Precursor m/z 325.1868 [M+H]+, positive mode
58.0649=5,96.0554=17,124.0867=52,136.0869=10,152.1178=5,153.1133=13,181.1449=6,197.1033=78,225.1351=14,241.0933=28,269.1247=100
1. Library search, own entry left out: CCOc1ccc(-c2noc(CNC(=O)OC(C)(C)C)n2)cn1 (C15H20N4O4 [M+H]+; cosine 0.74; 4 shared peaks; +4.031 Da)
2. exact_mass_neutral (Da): 324.1798
3. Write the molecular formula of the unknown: C15H24N4O4
4. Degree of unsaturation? 6
5. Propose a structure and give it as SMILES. CCOC(=O)n1nc(N)c2c1C(C)(C)N(C(=O)OC(C)(C)C)C2
6. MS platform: Orbitrap ID-X
7. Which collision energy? NCE 30%
